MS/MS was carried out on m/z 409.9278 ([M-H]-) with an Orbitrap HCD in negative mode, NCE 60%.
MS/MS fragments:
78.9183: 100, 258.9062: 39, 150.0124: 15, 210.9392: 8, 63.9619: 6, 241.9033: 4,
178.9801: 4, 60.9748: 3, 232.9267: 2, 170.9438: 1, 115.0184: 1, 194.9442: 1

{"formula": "C14H10BrN3O3S2", "smiles": "O=C(CS(=O)(=O)c1ccc(Br)cc1)Nc1cccc2nsnc12", "name": "N-(2,1,3-benzothiadiazol-4-yl)-2-[(4-bromophenyl)sulfonyl]acetamide"}
